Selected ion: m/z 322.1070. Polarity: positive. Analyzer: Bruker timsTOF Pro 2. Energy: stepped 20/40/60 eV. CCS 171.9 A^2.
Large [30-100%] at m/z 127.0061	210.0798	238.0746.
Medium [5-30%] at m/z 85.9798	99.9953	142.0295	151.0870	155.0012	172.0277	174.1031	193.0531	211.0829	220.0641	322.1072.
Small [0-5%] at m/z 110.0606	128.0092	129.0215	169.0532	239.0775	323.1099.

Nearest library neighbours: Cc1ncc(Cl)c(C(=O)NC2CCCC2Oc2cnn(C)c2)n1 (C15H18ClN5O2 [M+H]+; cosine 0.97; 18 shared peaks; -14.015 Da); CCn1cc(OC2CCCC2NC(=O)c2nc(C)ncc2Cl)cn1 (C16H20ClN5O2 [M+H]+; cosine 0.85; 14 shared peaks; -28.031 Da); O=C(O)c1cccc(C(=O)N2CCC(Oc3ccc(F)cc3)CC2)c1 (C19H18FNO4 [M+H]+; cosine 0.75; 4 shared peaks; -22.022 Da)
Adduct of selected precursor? [M+H]+
Best-fit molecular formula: C14H16ClN5O2
What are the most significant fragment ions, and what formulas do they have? 238.0746 C11H13ClN3O+; 220.0641 C11H11ClN3+; 210.0798 C10H13ClN3+; 172.0277 C6H7ClN3O+; 127.0061 C5H4ClN2+
Give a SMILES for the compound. Cc1ncc(Cl)c(C(=O)NC2CCCC2Oc2cn[nH]c2)n1
